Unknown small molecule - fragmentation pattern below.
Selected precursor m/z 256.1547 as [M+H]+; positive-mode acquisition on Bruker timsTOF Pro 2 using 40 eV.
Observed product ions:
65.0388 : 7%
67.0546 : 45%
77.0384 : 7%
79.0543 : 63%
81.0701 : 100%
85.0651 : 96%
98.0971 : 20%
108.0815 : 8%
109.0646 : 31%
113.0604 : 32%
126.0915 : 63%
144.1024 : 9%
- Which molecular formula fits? C13H21NO4
- Propose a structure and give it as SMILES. O=C(O)C(CNC(=O)C1CCCOC1)CC1CC1
